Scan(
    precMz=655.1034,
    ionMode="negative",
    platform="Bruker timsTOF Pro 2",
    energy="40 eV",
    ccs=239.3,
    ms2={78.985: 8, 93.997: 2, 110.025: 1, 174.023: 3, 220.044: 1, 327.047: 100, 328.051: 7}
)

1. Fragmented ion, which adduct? [2M-H]-
2. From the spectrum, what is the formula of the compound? C13H16N2O4S2
3. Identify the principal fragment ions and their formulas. 78.985 CH3O2S-
4. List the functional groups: amide; sulfonamide; furan; thiophene
5. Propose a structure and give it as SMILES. O=S(C)(=O)NCc1ccc(C(=O)NCc2sccc2C)o1
